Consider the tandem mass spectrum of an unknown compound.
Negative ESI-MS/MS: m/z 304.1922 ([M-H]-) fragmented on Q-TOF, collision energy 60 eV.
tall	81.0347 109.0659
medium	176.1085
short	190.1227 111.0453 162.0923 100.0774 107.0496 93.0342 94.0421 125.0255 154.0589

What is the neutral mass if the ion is [M-H]-? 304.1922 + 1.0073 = 305.1995 Da.
Considering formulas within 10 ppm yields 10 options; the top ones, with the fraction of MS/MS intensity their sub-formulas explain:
C18H27NO3 +1.3 ppm, 99%
C12H28N5O2P +4.6 ppm, 92%
C11H24FN7O2 +6.3 ppm, 92%
The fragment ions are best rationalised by C18H27NO3 (delta +1.3 ppm, RDBE 6).
Explained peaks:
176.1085 C11H14NO-, loss of C7H12O2
109.0659 C7H9O-, loss of C11H17NO2
81.0347 C5H5O-, loss of C13H21NO2
Proposed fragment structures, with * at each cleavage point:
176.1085 *C(=O)N1CCCC2(CC=CCC2)C1
It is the C18H27NO3 compound drawn as O=C(O)CC1(CC(=O)N2CCCC3(CC=CCC3)C2)CCC1.
